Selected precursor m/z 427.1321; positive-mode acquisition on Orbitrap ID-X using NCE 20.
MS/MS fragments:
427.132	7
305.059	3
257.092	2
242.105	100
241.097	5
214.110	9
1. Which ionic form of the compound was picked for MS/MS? [M+H]+
2. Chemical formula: C22H22N2O5S
3. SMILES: c1cc(OC)c(S(=O)(=O)Nc2ccc3c(c2)N(C(=O)c2ccco2)CCC3)cc1C
